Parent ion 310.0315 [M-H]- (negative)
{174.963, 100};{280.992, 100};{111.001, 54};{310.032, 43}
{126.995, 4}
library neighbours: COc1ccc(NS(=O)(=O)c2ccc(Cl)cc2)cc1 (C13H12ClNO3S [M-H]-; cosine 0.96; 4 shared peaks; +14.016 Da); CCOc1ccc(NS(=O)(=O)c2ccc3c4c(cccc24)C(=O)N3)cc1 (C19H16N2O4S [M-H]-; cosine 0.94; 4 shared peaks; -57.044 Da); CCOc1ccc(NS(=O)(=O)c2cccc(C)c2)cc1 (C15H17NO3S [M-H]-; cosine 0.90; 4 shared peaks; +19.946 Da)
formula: C14H14ClNO3S
smiles: CCOc1ccc(NS(=O)(=O)c2ccc(Cl)cc2)cc1
instrument: Bruker timsTOF Pro 2
collision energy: stepped 20/40/60 eV
ccs: 171.9
